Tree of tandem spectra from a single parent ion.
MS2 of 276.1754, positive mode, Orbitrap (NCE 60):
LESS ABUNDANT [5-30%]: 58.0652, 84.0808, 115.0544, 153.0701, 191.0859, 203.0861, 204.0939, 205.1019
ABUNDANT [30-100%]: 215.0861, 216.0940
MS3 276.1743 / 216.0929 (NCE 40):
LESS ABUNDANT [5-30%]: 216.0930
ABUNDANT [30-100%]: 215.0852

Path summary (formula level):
C20H22N+, minus C3H10N gives C17H12+
1. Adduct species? [M+H]+
2. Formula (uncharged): C20H21N
3. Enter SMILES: CN(C)CCC=C1c2ccccc2C=Cc2ccccc21
4. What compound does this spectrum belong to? cyclobenzaprine
